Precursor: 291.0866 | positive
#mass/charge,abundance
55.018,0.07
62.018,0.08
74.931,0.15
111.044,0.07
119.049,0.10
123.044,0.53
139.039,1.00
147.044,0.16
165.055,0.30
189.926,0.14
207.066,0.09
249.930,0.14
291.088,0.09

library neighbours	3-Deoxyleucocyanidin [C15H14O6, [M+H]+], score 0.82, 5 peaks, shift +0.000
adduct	[M+H]+
neutral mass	290.0790
candidate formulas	C15H14O6 (+1.0 ppm), C13H14ClF3N2 (-1.5 ppm), C11H18F4S2 (+2.5 ppm), C8H17ClF2N4OS (+4.7 ppm); 26 CHNOPSFCl formulas within 5 ppm
formula	C15H14O6
precursor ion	C15H15O6+
class	Flavonoids / Flavans
np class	Shikimates and Phenylpropanoids / Flavonoids / Flavan-3-ols
smiles	Oc1cc(O)c2c(c1)OC(c1ccc(O)c(O)c1)C(O)C2
instrument	Orbitrap ID-X
collision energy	NCE 15/20/60 merged
